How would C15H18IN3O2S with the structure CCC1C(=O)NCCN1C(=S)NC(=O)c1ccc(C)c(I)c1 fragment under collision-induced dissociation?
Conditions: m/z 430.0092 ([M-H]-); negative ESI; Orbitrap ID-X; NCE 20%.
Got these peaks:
strong (>30%): 430.0091 [C15H17IN3O2S-]
medium (5-30%): 126.9044 [I-] 386.0201 [C14H17IN3S-] 57.9751 [CNS-]
